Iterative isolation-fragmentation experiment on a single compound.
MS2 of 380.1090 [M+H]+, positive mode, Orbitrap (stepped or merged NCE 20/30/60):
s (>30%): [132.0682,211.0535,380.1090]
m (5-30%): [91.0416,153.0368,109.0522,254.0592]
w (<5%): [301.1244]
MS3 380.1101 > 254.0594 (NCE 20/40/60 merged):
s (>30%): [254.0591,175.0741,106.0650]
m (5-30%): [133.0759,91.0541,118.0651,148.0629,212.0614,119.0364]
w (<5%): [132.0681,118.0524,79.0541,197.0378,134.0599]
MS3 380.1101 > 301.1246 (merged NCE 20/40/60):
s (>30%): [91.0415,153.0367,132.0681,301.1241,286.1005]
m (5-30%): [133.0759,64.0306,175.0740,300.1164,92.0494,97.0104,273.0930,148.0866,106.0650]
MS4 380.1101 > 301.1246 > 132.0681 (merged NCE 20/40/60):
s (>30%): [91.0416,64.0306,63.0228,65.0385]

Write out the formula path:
C17H22N3O3S2+ -(C7H10S)-> C10H12N3O3S+
C17H22N3O3S2+ -(CH3O2S)-> C16H19N3OS+ -(C8H11NOS)-> C8H8N2+
- Deduce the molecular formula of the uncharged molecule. C17H21N3O3S2
- Inferred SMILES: CCCc1cc(C(=O)NN=C(C)c2ccc(NS(C)(=O)=O)cc2)cs1
